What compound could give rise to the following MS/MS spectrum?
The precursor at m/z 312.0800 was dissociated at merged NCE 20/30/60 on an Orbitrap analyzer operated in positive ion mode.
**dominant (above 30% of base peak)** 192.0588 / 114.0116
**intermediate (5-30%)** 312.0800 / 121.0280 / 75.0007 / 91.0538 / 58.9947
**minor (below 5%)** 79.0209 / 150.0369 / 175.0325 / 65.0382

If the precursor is [M+H]+, then M = 312.0800 - 1.0073 = 311.0727 Da.
Elemental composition C16H13N3O2S (-0.4 ppm, RDBE 12), picked from 30 formulas within 5 ppm.
Assigned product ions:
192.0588 C9H10N3S+, loss of C7H4O2
121.0280 C7H5O2+, loss of C9H9N3S
114.0116 C3H4N3S+, loss of C13H10O2
91.0538 C7H7+, loss of C9H7N3O2S; benzyl/tropylium
Spectrum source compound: O=C(Nc1nnc(Cc2ccccc2)s1)c1ccccc1O, C16H13N3O2S.
